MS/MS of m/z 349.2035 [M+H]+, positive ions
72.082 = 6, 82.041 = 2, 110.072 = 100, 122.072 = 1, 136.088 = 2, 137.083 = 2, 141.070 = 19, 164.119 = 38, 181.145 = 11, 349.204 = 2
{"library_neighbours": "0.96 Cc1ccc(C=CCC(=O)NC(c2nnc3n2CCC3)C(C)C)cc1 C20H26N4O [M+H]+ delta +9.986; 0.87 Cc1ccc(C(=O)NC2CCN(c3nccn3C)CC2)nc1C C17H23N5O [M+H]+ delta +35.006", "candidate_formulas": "C10H27ClF2N8O (-0.6 ppm), C21H24N4O (+3.5 ppm), C17H29FO6 (+4.0 ppm), C11H22F2N10O (+4.6 ppm), C18H30F2O2S (+7.9 ppm); 32 CHNOPSFCl formulas within 10 ppm", "formula": "C21H24N4O", "rdbe": "12", "groups": "amide; benzene ring", "smiles": "CC(C)C(NC(=O)Cc1cccc2ccccc12)c1nnc2n1CCC2", "instrument": "Bruker timsTOF Pro 2", "collision_energy": "40 eV", "ccs": "181.2"}
